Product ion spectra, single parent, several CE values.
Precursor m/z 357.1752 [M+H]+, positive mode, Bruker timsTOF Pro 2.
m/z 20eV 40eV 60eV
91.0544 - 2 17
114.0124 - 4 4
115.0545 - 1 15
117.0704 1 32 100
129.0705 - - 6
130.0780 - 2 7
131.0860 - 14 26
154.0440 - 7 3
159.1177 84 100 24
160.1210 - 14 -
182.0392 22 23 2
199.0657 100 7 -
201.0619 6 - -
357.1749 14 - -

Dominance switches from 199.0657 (C7H11N4OS+) to 117.0704 (C9H9+) across the collision energy range.
Question: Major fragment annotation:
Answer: 199.0657 C7H11N4OS+; 182.0392 C7H8N3OS+; 159.1177 C12H15+; 131.0860 C10H11+; 117.0704 C9H9+; 115.0545 C9H7+; 91.0544 C7H7+
Question: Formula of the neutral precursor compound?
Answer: C19H24N4OS
Question: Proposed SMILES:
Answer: C(Sc1nncn1C1CC1)C(=O)NC(C)c1ccc2c(c1)CCCC2
Question: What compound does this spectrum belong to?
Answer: 2-[(4-cyclopropyl-4H-1,2,4-triazol-3-yl)sulfanyl]-N-[1-(5,6,7,8-tetrahydronaphthalen-2-yl)ethyl]acetamide
